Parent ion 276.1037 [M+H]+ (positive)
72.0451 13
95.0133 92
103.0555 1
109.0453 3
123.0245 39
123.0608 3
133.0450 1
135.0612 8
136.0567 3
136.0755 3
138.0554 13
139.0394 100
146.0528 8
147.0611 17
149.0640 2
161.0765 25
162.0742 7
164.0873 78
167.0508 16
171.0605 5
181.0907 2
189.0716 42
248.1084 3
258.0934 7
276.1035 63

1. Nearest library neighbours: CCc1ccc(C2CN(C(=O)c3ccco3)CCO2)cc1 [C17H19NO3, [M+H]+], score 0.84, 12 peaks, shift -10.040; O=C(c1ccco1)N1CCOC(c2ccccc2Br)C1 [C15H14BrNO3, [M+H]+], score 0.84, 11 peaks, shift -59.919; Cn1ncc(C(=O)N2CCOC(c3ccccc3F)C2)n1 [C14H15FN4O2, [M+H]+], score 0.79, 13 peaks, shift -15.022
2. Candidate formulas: C12H15F2NO4 (-1.8 ppm), C15H14FNO3 (+2.4 ppm), C8H11F2N7O2 (+8.0 ppm); 29 CHNOPSFCl formulas within 10 ppm
3. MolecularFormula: C15H14FNO3
4. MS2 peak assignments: 164.0873 C10H11FN+; 139.0394 C7H7O3+; 95.0133 C5H3O2+
5. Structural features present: amide; benzene ring; morpholine; furan; aryl fluoride
6. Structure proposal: O=C(c1ccco1)N1CCOC(c2ccc(F)cc2)C1
7. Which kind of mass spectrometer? Bruker timsTOF Pro 2
8. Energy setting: 20 eV
9. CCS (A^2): 161.3
